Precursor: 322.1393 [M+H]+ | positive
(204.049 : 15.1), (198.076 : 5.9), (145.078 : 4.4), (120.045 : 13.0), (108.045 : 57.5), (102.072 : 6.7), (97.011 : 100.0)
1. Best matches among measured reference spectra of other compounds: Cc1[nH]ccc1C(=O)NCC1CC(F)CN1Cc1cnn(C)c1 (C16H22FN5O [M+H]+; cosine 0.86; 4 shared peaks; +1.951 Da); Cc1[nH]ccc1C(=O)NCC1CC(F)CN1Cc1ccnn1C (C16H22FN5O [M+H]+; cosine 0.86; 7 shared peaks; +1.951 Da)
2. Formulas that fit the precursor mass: C13H21F2N3O2S (-0.7 ppm), C10H20ClN7O3 (+1.3 ppm), C16H20FN3OS (+2.8 ppm), C10H23Cl2F2N5 (+6.7 ppm); 42 CHNOPSFCl formulas within 10 ppm
3. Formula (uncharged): C16H20FN3OS
4. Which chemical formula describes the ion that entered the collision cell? C16H21FN3OS+
5. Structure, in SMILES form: Cc1[nH]ccc1C(=O)NCC1CC(F)CN1Cc1cccs1
6. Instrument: Bruker timsTOF Pro 2
7. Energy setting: 40 eV
8. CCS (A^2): 172.0
